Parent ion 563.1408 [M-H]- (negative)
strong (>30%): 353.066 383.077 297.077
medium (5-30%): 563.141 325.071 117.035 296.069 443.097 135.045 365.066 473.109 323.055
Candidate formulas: C26H28O14 (+0.3 ppm), C14H27F6N8O5PS (+2.5 ppm), C29H32ClF2O3PS (+2.6 ppm), C14H29ClF4N8O7S (-4.2 ppm), C15H27F2N8O11P (-4.3 ppm); 382 CHNOPSFCl formulas within 5 ppm. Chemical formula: C26H28O14. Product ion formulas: 383.077 C20H15O8-, 353.066 C19H13O7-, 325.071 C18H13O6-, 297.077 C17H13O5-, 296.069 C17H12O5-. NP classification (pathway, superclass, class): Shikimates and Phenylpropanoids; Flavonoids; Flavones. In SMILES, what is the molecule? O=c1cc(-c2ccc(O)cc2)oc2c(C3OCC(O)C(O)C3O)c(O)c(C3OC(CO)C(O)C(O)C3O)c(O)c12. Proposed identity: Vicenin 3. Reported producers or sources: Passiflora incarnata, Vitex polygama and others. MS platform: Orbitrap ID-X, MSn scans merged into one pseudo-MS2. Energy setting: merged NCE 20/40/45/60.
